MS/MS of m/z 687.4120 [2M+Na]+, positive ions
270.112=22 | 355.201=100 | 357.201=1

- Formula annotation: C19H28N2O3
- Proposed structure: Cc1ccc(CNC(=O)N(C)C2CCC2)c(OCC2CCOC2)c1
- MS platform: Bruker timsTOF Pro 2
- CE: 60 eV
- CCS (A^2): 258.0
